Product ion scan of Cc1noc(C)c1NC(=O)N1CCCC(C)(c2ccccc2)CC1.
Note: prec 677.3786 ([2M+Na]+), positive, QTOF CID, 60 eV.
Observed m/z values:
350.183/175
309.157/421
282.146/110
281.163/999
266.154/108
238.121/45
210.121/66
156.093/37
CCS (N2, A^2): 250.8
